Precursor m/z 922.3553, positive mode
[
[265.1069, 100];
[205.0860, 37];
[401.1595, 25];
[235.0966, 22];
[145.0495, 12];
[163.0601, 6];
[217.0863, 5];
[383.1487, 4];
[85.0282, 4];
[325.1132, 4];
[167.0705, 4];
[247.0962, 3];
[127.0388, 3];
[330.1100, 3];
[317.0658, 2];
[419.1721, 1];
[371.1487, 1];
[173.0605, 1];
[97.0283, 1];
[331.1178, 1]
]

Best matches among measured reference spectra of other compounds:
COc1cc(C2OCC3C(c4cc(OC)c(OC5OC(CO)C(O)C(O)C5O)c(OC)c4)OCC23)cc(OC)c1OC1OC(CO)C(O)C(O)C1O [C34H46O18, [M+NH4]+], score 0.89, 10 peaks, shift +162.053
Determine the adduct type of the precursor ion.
[M+NH4]+
Suggest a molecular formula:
C40H56O23
Can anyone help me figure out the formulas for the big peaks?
325.1132 C12H21O10+; 163.0601 C6H11O5+; 145.0495 C6H9O4+; 127.0388 C6H7O3+; 85.0282 C4H5O2+
Detected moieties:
alcohol, methoxy, glycoside, benzene ring
What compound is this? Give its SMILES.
COc1cc(C2OCC3C(c4cc(OC)c(OC5OC(COC6OC(CO)C(O)C(O)C6O)C(O)C(O)C5O)c(OC)c4)OCC23)cc(OC)c1OC1OC(CO)C(O)C(O)C1O
MS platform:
Orbitrap ID-X
Which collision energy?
NCE 20%
